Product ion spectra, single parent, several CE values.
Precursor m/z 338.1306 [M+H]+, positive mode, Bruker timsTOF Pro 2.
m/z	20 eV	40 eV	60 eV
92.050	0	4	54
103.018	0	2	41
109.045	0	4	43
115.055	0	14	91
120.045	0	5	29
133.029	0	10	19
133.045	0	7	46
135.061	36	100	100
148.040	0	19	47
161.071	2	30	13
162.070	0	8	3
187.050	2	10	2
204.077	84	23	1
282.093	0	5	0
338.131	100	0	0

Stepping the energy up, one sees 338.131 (C19H17FN3O2+) lose its lead to 135.061 (C9H8F+).
FORMULA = C19H16FN3O2
SMILES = Cc1nnc(-c2cccc(C(=O)NC3CCc4ccc(F)cc43)c2)o1
